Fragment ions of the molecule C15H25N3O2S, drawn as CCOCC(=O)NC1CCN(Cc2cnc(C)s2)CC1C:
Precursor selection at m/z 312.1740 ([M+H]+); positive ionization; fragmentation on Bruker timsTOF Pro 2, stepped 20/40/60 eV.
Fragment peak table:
312.175 <33> "C15H26N3O2S+"; 201.160 <20> "C10H21N2O2+"; 112.022 <100> "C5H6NS+"; 98.097 <4> "C6H12N+"; 96.081 <6> "C6H10N+"; 70.996 <10>
Ion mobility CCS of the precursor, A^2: 180.0
